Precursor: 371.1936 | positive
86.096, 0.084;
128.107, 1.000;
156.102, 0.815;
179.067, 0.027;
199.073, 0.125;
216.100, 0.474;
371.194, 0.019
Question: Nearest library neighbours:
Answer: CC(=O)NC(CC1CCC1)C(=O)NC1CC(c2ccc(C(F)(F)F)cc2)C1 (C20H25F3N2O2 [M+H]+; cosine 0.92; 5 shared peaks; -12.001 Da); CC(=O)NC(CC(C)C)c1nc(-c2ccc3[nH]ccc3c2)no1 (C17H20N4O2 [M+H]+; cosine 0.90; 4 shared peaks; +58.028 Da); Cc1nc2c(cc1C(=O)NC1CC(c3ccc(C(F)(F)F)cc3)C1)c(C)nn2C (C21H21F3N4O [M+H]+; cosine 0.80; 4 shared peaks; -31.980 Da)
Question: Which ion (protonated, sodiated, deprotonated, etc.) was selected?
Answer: [M+H]+
Question: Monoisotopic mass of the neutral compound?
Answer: 370.1868
Question: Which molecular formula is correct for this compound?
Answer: C19H25F3N2O2
Question: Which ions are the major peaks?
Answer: 216.100 C11H13F3N+, 199.073 C11H10F3+, 156.102 C8H14NO2+, 128.107 C7H14NO+, 86.096 C5H12N+
Question: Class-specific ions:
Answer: 86.096 = leucine/isoleucine immonium
Question: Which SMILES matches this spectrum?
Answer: CCC(C)C(NC(C)=O)C(=O)NC1CC(c2ccc(C(F)(F)F)cc2)C1
Question: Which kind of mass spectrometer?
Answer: Orbitrap ID-X
Question: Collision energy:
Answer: NCE 15
